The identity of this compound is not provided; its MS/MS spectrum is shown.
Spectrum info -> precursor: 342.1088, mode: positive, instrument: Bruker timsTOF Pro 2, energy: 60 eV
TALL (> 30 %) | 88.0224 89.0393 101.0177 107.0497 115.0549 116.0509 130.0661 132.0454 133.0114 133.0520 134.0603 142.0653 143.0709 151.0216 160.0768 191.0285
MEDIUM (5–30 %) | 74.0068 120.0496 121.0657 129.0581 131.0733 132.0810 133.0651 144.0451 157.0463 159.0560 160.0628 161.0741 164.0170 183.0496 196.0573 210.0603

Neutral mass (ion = [M+H]+): 342.1088 - 1.0073 = 341.1015 Da.
Candidates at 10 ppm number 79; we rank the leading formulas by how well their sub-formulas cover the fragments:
C10H15N9O3S -1.0 ppm, 100%
C15H17F2N3O2S +1.7 ppm, 100%
C18H16FN3OS +5.0 ppm, 96%
C16H21FNO2PS +0.2 ppm, 94%
Fragments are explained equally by C15H17F2N3O2S and C10H15N9O3S; identified formula C15H17F2N3O2S (+1.7 ppm, RDBE 8).
Annotated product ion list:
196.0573 C10H8F2NO+, loss of C5H10N2OS
142.0653 C10H8N+, loss of C5H10F2N2O2S
132.0810 C9H10N+, loss of C6H8F2N2O2S
131.0733 C9H9N+, loss of C6H9F2N2O2S
107.0497 C7H7O+, loss of C8H11F2N3OS
Compound: CCc1nsc(N2CCOC(c3ccc(OC(F)F)cc3)C2)n1; Formula: C15H17F2N3O2S
Any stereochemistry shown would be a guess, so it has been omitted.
